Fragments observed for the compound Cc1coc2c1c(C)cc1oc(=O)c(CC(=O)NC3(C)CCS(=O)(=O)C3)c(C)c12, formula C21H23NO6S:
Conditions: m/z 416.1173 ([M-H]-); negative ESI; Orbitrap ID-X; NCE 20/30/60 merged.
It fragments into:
Intense (30-100%) at m/z 199.0757 241.0861.
Moderate (5-30%) at m/z 174.0550 213.0915 416.1172.
Faint (0-5%) at m/z 240.1006 284.0922.
